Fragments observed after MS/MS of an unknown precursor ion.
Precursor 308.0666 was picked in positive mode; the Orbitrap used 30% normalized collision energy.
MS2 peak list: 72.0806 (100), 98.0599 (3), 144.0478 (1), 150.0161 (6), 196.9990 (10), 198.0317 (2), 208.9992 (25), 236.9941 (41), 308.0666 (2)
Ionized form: [M+H]+. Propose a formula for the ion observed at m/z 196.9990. C5H4F3N2OS+. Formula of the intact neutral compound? C11H12F3N3O2S. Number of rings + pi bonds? 6. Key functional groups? amide; thioether; pyrrolidine; pyrimidine; trifluoromethyl. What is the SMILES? O=C(CSc1nc(=O)cc(C(F)(F)F)[nH]1)N1CCCC1.
